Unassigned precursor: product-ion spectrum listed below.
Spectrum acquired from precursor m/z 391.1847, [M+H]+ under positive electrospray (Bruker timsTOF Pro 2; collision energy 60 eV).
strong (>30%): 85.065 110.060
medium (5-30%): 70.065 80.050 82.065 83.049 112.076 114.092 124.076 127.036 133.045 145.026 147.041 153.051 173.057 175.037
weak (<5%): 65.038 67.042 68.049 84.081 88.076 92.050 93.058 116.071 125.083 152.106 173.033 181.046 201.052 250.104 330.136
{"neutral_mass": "390.1766", "precursor_ion": "C18H26F3N2O4+", "fragments": "110.060 C6H8NO+, 85.065 C5H9O+, 83.049 C5H7O+", "formula": "C18H25F3N2O4", "rdbe": "6", "groups": "amide, alcohol, methoxy, secondary amine, benzene ring, piperidine, trifluoromethyl", "smiles": "CN(CC(O)COc1ccc(C(F)(F)F)cc1)C(=O)C1(OC)CCNCC1"}
